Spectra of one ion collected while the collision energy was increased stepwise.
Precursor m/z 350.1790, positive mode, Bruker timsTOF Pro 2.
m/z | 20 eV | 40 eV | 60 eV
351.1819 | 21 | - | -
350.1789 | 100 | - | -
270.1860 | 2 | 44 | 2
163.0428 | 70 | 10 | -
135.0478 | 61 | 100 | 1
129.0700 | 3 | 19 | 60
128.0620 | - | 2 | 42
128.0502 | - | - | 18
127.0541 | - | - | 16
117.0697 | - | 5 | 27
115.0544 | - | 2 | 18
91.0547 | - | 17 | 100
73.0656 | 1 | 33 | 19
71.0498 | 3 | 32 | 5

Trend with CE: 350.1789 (C19H28NO3S+) dominant early, 91.0547 (C7H7+) dominant late.
Which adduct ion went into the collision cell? [M+H]+. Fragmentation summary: 270.1860 C18H24NO+; 163.0428 C6H11O3S+; 135.0478 C5H11O2S+; 129.0700 C10H9+; 128.0620 C10H8+; 128.0502 C9H6N+; 127.0541 C10H7+; 117.0697 C9H9+. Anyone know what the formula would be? C19H27NO3S. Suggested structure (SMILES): CC(C)(CS(C)(=O)=O)C(=O)N1CC(c2ccccc2)C2(CCC2)C1.
